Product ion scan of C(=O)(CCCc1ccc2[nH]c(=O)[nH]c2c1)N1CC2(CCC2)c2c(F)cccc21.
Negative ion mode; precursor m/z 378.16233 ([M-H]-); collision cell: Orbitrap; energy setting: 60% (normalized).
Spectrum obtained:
146.04863:360 147.05646:175 148.05688:999 172.06422:50 173.07221:120 176.08823:89 183.05643:76 201.06728:486
